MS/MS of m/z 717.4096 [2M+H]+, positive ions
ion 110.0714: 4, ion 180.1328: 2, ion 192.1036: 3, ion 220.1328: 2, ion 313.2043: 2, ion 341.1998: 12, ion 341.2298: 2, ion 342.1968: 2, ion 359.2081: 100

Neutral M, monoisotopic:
358.2005
Which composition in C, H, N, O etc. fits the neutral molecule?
C19H26N4O3
Which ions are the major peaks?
359.2081 C19H27N4O3+; 192.1036 C11H14NO2+; 110.0714 C5H8N3+
Structure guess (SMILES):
OC1CC(c2nncn2C)CC1CNC(=O)COc1c(C)cccc1C
Instrument:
Bruker timsTOF Pro 2
Collision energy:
40 eV
Collision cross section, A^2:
268.2
